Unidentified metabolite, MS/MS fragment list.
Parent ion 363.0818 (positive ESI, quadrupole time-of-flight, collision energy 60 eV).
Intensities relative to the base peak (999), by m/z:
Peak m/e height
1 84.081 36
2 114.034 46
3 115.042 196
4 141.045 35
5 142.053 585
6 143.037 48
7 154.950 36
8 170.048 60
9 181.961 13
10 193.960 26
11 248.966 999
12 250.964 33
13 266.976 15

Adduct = [M+H]+
Formula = C16H19BrN4O
Smiles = CNC1CCCN(C(=O)c2ccn(-c3cccc(Br)c3)n2)C1
